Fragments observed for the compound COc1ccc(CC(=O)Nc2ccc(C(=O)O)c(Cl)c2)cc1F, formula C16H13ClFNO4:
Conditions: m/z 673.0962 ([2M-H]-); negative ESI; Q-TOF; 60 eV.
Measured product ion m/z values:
big peaks: 124.033	151.992	195.981 | mid-size peaks: 126.014	170.003	256.078 | small peaks: 150.012
Ion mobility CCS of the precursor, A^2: 251.0
